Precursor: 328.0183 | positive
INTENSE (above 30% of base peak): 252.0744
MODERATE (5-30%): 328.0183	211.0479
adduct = [M+H]+
formula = C13H8F3N3S2
precursor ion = C13H9F3N3S2+
smiles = Cc1nnc(Sc2ccnc3cc(C(F)(F)F)ccc23)s1
instrument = Orbitrap ID-X
collision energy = NCE 20%
